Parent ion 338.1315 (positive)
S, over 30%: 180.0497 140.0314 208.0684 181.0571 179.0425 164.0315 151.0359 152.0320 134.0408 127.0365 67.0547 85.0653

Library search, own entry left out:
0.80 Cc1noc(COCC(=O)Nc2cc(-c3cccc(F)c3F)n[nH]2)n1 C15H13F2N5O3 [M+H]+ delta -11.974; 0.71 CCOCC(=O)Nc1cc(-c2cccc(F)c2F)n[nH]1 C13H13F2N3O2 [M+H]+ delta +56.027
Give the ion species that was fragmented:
[M+H]+
Which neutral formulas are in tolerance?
C16H17F2N3O3 (+1.3 ppm), C11H17F6N3O2 (+5.1 ppm), C9H14F3N9O2 (+5.8 ppm), C22H15N3O (+8.0 ppm), C13H21F2N3O3S (-8.7 ppm); 61 CHNOPSFCl formulas within 10 ppm
So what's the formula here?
C16H17F2N3O3
The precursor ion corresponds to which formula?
C16H18F2N3O3+
Fragment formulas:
208.0684 C10H8F2N3+, 181.0571 C9H7F2N2+, 180.0497 C9H6F2N2+, 179.0425 C9H5F2N2+, 164.0315 C9H4F2N+
Suggested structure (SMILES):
O=C(COCC1CCCO1)Nc1cc(-c2c(F)cccc2F)[nH]n1
Instrument:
Bruker timsTOF Pro 2
Which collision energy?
60 eV
Collision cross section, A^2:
173.4
